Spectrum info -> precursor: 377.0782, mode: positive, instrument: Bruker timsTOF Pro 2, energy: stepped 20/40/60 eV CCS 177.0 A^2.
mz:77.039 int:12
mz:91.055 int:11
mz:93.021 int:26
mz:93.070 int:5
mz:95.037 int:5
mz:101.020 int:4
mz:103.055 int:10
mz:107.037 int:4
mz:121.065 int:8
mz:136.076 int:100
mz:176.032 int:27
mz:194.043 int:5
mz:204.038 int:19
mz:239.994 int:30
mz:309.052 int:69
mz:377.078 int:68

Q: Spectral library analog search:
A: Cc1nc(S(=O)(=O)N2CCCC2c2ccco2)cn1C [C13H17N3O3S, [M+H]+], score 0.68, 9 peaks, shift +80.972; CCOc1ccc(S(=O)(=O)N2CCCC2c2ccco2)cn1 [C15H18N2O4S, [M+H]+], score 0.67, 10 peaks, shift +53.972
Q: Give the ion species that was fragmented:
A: [M+H]+
Q: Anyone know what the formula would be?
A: C15H15F3N2O4S
Q: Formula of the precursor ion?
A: C15H16F3N2O4S+
Q: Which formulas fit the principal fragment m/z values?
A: 309.052 C11H12F3N2O3S+, 239.994 C7H5F3NO3S+, 136.076 C8H10NO+
Q: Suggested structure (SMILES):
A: c1nc(OCC(F)(F)F)ccc1S(=O)(=O)N1CCCC1c1ccco1
